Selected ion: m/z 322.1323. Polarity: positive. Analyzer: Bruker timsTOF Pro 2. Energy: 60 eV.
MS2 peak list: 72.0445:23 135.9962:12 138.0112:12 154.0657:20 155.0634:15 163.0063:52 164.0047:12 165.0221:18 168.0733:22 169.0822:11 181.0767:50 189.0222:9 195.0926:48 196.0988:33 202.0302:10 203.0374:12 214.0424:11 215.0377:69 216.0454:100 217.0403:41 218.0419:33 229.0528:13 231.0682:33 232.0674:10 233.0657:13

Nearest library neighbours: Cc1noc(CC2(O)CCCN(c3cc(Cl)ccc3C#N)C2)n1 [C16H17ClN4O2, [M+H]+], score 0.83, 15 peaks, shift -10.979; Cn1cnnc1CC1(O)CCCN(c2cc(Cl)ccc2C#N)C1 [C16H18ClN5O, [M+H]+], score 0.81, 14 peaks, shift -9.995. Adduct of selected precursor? [M+H]+. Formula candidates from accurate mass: C16H20ClN3O2 (+1.9 ppm), C14H25ClNO3P (-3.2 ppm), C9H16F5N5O2 (+8.1 ppm); 45 CHNOPSFCl formulas within 10 ppm. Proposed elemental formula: C16H20ClN3O2. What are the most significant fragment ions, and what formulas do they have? 231.0682 C13H12ClN2+; 215.0377 C12H8ClN2+; 196.0988 C13H12N2+; 195.0926 C13H11N2+; 181.0767 C12H9N2+; 163.0063 C8H4ClN2+; 154.0657 C11H8N+; 72.0445 C3H6NO+. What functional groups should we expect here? amide; alcohol; aniline nitrogen; nitrile; benzene ring; piperidine; aryl chloride. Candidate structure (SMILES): CN(C)C(=O)CC1(O)CCCN(c2ccc(Cl)cc2C#N)C1.
